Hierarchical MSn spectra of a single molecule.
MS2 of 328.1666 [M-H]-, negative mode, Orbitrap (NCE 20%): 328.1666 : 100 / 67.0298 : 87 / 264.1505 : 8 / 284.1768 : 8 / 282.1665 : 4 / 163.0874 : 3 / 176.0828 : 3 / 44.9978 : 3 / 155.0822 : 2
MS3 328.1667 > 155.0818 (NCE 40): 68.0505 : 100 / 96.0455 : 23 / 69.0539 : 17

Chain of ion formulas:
C18H22N3O3- -(C11H11NO)-> C7H11N2O2-
Give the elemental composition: C18H23N3O3
SMILES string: Cc1ccccc1CNC1CC(Cn2cc(C(=O)O)cn2)CC1O
